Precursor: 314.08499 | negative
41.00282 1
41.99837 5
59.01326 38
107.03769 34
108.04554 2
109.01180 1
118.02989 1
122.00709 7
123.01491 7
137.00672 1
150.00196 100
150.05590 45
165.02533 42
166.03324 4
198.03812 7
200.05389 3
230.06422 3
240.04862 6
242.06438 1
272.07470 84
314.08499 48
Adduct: [M-H]-
Neutral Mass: 315.0929
Candidate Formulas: C11H18N5O2PS (+1.2 ppm), C10H11F6N5 (+1.3 ppm), C11H20Cl2FN3O2 (+1.9 ppm), C17H17NO3S (-2.1 ppm), C9H16ClF2N5O3 (+4.1 ppm); 24 CHNOPSFCl formulas within 5 ppm
Formula: C17H17NO3S
Precursor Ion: C17H16NO3S-
Fragments: 272.07470 C15H14NO2S-, 240.04862 C14H10NOS-, 198.03812 C12H8NS-, 165.02533 C8H7NOS-, 150.00196 C7H4NOS-, 123.01491 C6H5NS-, 122.00709 C6H4NS-, 59.01326 C2H3O2-
Neutral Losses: C2H2O (ketene) to 272.07470
Smiles: O(Cc1ccccc1Sc1ccc(NC(C)=O)cc1)C(C)=O
Instrument: Orbitrap ID-X, MSn scans merged into one pseudo-MS2
Collision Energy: NCE 20/30/40/60 merged
